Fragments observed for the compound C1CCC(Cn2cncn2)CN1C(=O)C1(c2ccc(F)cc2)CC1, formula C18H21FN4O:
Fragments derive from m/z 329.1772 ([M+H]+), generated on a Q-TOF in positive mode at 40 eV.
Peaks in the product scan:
109.0455 5
115.0552 17
133.0453 9
135.0612 100
